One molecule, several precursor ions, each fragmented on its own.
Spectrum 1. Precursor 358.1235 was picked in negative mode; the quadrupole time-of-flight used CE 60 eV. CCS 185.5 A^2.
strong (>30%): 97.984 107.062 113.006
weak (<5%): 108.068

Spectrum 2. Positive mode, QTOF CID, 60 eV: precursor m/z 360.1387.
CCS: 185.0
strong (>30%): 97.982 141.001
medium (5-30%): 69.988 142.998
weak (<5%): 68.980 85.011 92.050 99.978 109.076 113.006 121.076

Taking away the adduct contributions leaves 359.1308 from 358.1235 as [M-H]-, 359.1314 from 360.1387 as [M+H]+.
Elemental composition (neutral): C18H21N3O3S. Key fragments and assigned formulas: from the [M+H]+ precursor, 141.001 C6H5O2S+; 109.076 C6H9N2+; 92.050 C6H6N+; 69.988 C3H2S+; 68.980 C3HS+. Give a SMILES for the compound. COc1csc(C(=O)N2CCCC(C(=O)Nc3ccc(C)cn3)C2)c1. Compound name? 1-(4-methoxythiophene-2-carbonyl)-N-(5-methylpyridin-2-yl)piperidine-3-carboxamide.
